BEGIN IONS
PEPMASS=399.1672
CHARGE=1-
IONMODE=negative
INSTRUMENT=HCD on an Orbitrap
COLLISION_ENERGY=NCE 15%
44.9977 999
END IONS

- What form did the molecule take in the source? [M+HCOO]-
- Molecular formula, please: C19H22N4O3
- Name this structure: 1-[(2R,4R)-2-(5-ethyl-1,3,4-oxadiazol-2-yl)-4-hydroxypyrrolidin-1-yl]-2-(3-methyl-1H-indol-1-yl)ethan-1-one
- Resolved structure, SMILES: C(=O)(Cn1cc(C)c2ccccc21)N1CC(O)CC1c1nnc(CC)o1
